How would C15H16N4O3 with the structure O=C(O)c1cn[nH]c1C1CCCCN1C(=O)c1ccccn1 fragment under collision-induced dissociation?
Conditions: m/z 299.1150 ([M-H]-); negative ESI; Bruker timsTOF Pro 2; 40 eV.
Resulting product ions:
mass/charge | RelativeIntensity (%) | Ion
176.0825 | 6 | C9H10N3O-
133.0770 | 100 | C8H9N2-
131.0618 | 8 | C8H7N2-
121.0775 | 14 | C7H9N2-
121.0401 | 90 | C6H5N2O-
117.0457 | 49 | C7H5N2-
107.0615 | 8 | C6H7N2-
80.0369 | 15 | 
CCS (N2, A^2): 177.2
